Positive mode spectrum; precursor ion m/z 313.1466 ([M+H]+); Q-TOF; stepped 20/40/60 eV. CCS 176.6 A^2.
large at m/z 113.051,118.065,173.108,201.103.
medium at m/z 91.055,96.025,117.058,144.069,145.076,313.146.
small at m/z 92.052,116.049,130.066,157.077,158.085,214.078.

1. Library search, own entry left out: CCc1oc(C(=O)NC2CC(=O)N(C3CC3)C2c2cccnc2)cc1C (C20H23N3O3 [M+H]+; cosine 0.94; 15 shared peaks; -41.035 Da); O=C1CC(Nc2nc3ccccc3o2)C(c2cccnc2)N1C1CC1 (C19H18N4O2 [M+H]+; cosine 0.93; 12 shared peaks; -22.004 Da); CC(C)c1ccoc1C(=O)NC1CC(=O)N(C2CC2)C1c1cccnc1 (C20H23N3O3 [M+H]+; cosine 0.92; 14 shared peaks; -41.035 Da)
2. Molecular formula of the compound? C17H17FN4O
3. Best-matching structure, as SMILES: O=C1CC(Nc2ncccc2F)C(c2cccnc2)N1C1CC1
